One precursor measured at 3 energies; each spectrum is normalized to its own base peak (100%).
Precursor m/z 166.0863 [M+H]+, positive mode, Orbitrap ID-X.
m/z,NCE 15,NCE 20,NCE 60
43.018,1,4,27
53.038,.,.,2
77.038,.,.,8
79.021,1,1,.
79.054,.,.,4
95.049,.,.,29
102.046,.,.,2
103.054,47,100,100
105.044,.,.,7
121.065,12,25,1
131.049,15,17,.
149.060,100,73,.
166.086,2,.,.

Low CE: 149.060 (C9H9O2+) most intense. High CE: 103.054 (C8H7+) most intense.
Identify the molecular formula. C9H11NO2
What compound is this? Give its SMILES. CC(N)(C(=O)O)c1ccccc1
